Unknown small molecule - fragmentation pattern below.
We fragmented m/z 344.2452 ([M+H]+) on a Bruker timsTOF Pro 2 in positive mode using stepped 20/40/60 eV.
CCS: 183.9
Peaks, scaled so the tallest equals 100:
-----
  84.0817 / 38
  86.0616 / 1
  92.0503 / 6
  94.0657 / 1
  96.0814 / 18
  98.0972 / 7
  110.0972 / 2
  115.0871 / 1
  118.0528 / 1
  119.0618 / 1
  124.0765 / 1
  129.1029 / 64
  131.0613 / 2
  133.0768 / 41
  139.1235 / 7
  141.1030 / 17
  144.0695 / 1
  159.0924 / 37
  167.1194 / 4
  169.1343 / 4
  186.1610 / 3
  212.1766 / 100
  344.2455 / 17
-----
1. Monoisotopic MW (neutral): 343.2372
2. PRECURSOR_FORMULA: C19H30N5O+
3. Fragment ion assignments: 212.1766 C11H22N3O+; 133.0768 C8H9N2+; 129.1029 C6H13N2O+
4. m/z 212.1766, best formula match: C11H22N3O+
5. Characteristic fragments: 84.0817 = tetrahydropyridinium (piperidine type)
6. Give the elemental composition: C19H29N5O
7. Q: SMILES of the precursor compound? CC(NC1CCN(CC(=O)N(C)C)CC1)c1nc2ccccc2n1C
